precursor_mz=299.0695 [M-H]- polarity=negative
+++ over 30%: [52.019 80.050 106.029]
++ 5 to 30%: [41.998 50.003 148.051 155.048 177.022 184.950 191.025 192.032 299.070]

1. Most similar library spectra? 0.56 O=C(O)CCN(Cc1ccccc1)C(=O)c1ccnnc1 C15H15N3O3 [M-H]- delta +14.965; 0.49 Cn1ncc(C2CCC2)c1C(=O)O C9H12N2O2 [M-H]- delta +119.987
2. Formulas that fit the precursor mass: C12H19ClF2O2S (+1.8 ppm), C15H21ClS2 (-1.8 ppm), C8H9F5N6O (+3.3 ppm), C10H18F2N2O2S2 (-3.3 ppm), C15H13ClN4O (-3.4 ppm); 29 CHNOPSFCl formulas within 5 ppm
3. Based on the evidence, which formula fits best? C15H13ClN4O
4. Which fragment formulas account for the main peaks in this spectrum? 106.029 C6H4NO-, 80.050 C5H6N-, 52.019 C3H2N-
5. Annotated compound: N-[1-(2-chlorophenyl)-1H-pyrazol-3-yl]-2-(1-cyanocyclopropyl)acetamide
6. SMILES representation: N#CC1(CC(=O)Nc2ccn(-c3ccccc3Cl)n2)CC1
7. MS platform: Orbitrap ID-X
8. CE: NCE 45%
